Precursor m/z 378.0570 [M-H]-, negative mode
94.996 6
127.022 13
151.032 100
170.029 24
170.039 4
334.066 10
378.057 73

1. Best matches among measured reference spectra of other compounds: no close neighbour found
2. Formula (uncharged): C18H18ClNO4S
3. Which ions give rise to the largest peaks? 334.066 C17H17ClNO2S-, 170.029 C7H8NO2S-, 151.032 C9H8Cl-, 127.022 C6H7OS-, 94.996 C5H3S-
4. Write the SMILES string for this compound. COCc1csc(C(=O)N2CC(C(=O)O)C(c3ccc(Cl)cc3)C2)c1
5. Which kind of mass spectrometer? Bruker timsTOF Pro 2
6. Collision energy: stepped 20/40/60 eV
7. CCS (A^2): 196.4
